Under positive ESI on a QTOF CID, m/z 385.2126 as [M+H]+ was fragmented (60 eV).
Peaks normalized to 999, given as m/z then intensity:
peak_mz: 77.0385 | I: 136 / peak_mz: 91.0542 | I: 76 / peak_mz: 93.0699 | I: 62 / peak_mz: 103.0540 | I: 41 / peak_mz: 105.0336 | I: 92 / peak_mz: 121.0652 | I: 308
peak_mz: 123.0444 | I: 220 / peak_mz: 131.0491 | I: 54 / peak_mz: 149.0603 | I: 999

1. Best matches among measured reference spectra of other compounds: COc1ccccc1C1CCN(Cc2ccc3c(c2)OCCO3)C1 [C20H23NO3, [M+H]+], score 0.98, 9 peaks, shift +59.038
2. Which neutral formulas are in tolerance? C13H30FN6O4P (+0.8 ppm), C22H28N2O4 (+1.1 ppm), C15H25F5N6 (-2.0 ppm), C21H33ClO4 (-3.7 ppm); 65 CHNOPSFCl formulas within 10 ppm
3. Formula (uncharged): C22H28N2O4
4. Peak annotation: 149.0603 C9H9O2+; 123.0444 C7H7O2+; 121.0652 C8H9O+
5. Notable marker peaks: 91.0542 = benzyl/tropylium; 77.0385 = phenyl
6. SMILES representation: COc1ccc(C(CNCc2ccc3c(c2)OCCO3)N2CCOCC2)cc1
7. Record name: [(2,3-dihydro-1,4-benzodioxin-6-yl)methyl][2-(4-methoxyphenyl)-2-(morpholin-4-yl)ethyl]amine
